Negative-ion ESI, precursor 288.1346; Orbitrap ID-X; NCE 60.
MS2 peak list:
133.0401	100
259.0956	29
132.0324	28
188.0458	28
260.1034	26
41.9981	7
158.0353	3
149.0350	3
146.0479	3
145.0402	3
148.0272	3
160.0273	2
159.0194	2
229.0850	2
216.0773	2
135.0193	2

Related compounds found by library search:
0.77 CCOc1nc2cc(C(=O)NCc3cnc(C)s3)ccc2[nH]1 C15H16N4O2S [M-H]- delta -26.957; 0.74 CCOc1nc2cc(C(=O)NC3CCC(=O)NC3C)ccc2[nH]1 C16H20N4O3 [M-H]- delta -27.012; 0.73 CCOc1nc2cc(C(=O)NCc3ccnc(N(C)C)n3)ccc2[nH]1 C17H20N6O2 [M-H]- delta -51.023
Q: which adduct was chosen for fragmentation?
[M-H]-
Assigned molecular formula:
C15H19N3O3
Fragment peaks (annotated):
259.0956 C13H13N3O3-, 133.0401 C7H5N2O-, 132.0324 C7H4N2O-
Lost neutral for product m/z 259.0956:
C2H5
Best-matching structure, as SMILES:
CCOc1nc2ccc(C(=O)NCC3CCCO3)cc2[nH]1
Title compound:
2-ethoxy-N-[(oxolan-2-yl)methyl]-1H-1,3-benzodiazole-5-carboxamide
